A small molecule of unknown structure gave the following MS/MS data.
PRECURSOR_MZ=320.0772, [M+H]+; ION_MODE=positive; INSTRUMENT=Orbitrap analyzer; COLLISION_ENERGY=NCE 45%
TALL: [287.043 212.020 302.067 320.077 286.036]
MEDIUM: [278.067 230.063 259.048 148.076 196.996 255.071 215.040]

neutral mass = 319.0701
precursor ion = C16H18NO2S2+
neutral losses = H2O (water) to 302.067
formula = C16H17NO2S2
rdbe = 9
groups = ketone; methoxy; thioether; benzene ring; pyridine
smiles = COc1ccc(-n2c(C)cc(SC)c(C(C)=O)c2=S)cc1
name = 1-[1-(4-methoxyphenyl)-6-methyl-4-(methylsulfanyl)-2-thioxo-1,2-dihydro-3-pyridinyl]ethanone
